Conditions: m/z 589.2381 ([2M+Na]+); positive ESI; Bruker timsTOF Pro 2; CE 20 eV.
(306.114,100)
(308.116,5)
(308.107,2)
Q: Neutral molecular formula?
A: C14H21NO3S
